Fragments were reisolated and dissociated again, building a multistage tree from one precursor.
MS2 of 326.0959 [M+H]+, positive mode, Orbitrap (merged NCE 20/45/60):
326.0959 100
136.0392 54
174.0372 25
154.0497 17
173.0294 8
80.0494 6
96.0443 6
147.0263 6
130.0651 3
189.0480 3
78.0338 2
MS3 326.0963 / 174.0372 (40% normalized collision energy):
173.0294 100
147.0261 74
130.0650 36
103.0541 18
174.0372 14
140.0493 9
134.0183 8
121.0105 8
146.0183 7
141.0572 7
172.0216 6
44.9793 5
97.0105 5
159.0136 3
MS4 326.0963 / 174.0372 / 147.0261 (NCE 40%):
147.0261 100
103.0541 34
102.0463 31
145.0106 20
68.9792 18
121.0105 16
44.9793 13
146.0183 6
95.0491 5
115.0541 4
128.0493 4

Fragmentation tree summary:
C17H16N3O2S+, minus C7H8N2O2 gives C10H8NS+, minus CHN gives C9H7S+
Formula	C17H15N3O2S
Smiles	COc1ncccc1C(=O)NCc1cncc(-c2ccsc2)c1
